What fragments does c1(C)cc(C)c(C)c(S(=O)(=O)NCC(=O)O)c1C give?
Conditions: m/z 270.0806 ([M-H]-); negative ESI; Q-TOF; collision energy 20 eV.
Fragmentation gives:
(63.9628,3);(133.1026,10);(197.0641,100);(212.0748,7);(270.0806,37)
CCS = 162.3
